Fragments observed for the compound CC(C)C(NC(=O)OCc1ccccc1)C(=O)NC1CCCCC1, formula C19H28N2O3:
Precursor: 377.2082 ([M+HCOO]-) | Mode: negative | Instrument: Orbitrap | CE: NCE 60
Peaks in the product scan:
High, > 30 %: 44.9977 [CHO2-] | Mid, 5–30 %: 41.9980 [CNO-] 180.0895 223.1444 [C12H19N2O2-]
